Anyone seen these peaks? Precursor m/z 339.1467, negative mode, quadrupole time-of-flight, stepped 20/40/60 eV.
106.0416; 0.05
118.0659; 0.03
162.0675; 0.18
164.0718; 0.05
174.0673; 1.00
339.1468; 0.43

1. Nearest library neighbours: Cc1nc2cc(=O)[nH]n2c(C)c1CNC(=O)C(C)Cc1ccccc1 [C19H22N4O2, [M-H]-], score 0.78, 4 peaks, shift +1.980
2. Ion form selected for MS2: [M-H]-
3. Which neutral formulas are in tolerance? C18H20N4O3 (+1.3 ppm), C13H23F3N4OS (-1.4 ppm), C15H30Cl2N2S (+9.7 ppm); 51 CHNOPSFCl formulas within 10 ppm
4. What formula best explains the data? C18H20N4O3
5. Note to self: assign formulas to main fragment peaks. 174.0673 C9H8N3O-; 164.0718 C9H10NO2-; 162.0675 C8H8N3O-
6. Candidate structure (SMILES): COc1ccccc1CC(=O)NCc1c(C)nc2cc(=O)[nH]n2c1C
7. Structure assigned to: N-({5,7-dimethyl-2-oxo-1H,2H-pyrazolo[1,5-a]pyrimidin-6-yl}methyl)-2-(2-methoxyphenyl)acetamide
